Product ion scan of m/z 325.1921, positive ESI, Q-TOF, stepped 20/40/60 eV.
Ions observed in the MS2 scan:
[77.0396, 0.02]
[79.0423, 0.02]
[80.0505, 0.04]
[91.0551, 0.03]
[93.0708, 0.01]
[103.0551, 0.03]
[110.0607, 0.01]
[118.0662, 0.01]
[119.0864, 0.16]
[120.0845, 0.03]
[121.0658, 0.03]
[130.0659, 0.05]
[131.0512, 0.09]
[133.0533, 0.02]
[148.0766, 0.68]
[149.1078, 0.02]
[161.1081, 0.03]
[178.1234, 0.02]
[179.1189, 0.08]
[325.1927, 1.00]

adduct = [M+H]+
diagnostic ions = 91.0551 = benzyl/tropylium
formula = C20H24N2O2
rdbe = 10
groups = amide, benzene ring, pyridine
smiles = Cc1cccc(C)c1CC(=O)N(C)C1CCOC1c1cccnc1
